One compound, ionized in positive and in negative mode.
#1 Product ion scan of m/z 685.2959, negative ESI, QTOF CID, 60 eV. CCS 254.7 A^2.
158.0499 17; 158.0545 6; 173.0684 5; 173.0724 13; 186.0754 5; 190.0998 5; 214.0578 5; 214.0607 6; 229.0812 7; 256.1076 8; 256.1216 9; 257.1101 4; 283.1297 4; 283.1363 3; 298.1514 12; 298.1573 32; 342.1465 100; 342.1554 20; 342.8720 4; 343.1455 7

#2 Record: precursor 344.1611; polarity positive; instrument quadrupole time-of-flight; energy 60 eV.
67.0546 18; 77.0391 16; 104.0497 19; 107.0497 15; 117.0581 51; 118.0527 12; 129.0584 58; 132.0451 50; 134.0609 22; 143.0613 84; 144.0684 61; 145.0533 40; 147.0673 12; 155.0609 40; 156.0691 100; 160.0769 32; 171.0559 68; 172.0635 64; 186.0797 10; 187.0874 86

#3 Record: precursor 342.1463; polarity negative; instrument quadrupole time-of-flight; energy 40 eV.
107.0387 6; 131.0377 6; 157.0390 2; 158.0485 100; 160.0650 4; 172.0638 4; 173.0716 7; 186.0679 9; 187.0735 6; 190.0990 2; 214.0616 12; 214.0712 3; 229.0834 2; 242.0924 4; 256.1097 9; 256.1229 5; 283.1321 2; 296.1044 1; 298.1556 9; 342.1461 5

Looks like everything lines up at 343.1516 from 685.2959 as [2M-H]-, 343.1538 from 344.1611 as [M+H]+, 343.1536 from 342.1463 as [M-H]- neutral.
FORMULA: C18H21N3O4
FRAGMENTS: from the [2M-H]- precursor, 342.1465 C18H20N3O4-, 298.1573 C17H20N3O2-, 256.1076 C14H14N3O2-, 214.0607 C11H8N3O2-, 173.0724 C10H9N2O-
SMILES: COc1ccc(-n2ccc(CNC(=O)C3CCC(C(=O)O)C3)n2)cc1
